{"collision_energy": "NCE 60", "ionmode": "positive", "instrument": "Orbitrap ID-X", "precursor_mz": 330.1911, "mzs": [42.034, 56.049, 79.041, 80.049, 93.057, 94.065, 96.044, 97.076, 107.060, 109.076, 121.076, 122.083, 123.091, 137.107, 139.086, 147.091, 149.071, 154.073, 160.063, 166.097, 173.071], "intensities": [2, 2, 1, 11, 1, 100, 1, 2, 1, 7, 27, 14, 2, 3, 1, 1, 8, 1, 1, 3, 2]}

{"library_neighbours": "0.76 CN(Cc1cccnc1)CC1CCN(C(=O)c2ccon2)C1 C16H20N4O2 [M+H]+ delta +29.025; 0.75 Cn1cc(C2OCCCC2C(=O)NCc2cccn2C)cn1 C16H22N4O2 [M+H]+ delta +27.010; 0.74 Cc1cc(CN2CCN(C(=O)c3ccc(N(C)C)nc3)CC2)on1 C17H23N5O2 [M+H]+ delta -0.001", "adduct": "[M+H]+", "neutral_mass": "329.1852", "candidate_formulas": "C16H27NO6 (0.0 ppm), C14H27ClF3N3 (-2.2 ppm), C15H22F3N5 (+3.3 ppm), C17H23N5O2 (-4.1 ppm); 16 CHNOPSFCl formulas within 5 ppm", "formula": "C17H23N5O2", "fragments": "149.071 C8H9N2O+, 122.083 C7H10N2+, 121.076 C7H9N2+, 109.076 C6H9N2+, 94.065 C6H8N+, 80.049 C5H6N+", "groups": "amide, pyridine, pyrazole", "smiles": "Cc1c(C2OCCC2NC(=O)c2ccnc(N(C)C)c2)cnn1C"}
